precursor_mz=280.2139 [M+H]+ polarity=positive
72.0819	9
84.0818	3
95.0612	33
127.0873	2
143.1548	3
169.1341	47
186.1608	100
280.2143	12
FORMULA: C14H25N5O
FRAGMENTS: 186.1608 C9H20N3O+, 169.1341 C9H17N2O+, 95.0612 C5H7N2+, 72.0819 C4H10N+
SMILES: CCN(C)CC1CCN(C(=O)NC(C)c2cn[nH]c2)C1
INSTRUMENT: Bruker timsTOF Pro 2
COLLISION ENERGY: stepped 20/40/60 eV
CCS: 164.2
